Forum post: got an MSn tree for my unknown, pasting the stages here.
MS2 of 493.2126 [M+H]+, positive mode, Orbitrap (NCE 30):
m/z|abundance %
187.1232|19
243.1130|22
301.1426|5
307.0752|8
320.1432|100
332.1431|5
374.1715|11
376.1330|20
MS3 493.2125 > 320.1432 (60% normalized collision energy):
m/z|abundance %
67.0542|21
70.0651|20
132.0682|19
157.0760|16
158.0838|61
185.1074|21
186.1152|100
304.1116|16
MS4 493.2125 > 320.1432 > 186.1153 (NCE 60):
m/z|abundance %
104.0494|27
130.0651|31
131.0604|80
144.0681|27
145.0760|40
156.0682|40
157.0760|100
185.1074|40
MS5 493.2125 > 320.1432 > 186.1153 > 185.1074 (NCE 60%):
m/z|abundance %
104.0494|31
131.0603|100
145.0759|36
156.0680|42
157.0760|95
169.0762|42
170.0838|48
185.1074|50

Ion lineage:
C23H33N4O6S+ -(C7H11NO4)-> C16H22N3O2S+ -(C4H8NO2S)-> C12H14N2+ -(H)-> C12H13N2+
formula	C23H32N4O6S
smiles	O=C(CN1C(=O)C2CCCCN2c2ccc(S(=O)(=O)N3CCCC3)cc21)NCC1COCCO1
